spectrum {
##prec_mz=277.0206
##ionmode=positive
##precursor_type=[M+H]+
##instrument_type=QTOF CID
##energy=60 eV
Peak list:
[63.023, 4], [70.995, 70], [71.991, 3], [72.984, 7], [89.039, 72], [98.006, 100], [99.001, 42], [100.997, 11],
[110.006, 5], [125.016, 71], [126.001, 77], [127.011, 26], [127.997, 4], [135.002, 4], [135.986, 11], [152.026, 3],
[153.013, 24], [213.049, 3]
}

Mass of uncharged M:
276.0124
Neutral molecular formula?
C13H9ClN2OS
Propose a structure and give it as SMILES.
Cc1cc(Oc2ncnc3ccsc23)ccc1Cl
